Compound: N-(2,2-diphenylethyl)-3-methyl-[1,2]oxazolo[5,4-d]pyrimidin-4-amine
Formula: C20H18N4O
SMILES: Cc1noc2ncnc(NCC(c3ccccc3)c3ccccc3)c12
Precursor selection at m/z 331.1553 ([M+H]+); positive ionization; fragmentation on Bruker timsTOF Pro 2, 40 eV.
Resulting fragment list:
dominant, over 30%: 103.0552 [C8H7+] 165.0706 [C13H9+] 166.0783 [C13H10+] 181.1023 [C14H13+]. intermediate, 5 to 30%: 141.0708 149.0465 [C6H5N4O+] 153.0707 178.0790 [C14H10+] 179.0869 [C14H11+]. minor, up to 5%: 77.0398 [C6H5+] 107.0248 115.0551 151.0624 [C6H7N4O+] 163.0626 [C7H7N4O+] 191.0869 218.0972.
